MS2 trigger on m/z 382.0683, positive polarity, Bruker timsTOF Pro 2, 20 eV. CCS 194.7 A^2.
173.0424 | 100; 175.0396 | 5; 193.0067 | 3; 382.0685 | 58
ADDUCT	[M+H]+
CANDIDATE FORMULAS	C19H15N3O2S2 (+1.2 ppm), C14H10F3N7OS (-2.5 ppm), C16H14ClF2N5S (-4.3 ppm), C19H10ClF2N5 (+4.6 ppm), C23H11NO5 (-7.1 ppm); 166 CHNOPSFCl formulas within 10 ppm
FORMULA	C19H15N3O2S2
FRAGMENTS	193.0067 C8H5N2O2S+, 173.0424 C11H9S+
SMILES	O=C(Cn1cnc2ccsc2c1=O)NC(c1ccccc1)c1cccs1
NAME	2-{4-oxo-3H,4H-thieno[3,2-d]pyrimidin-3-yl}-N-[phenyl(thiophen-2-yl)methyl]acetamide
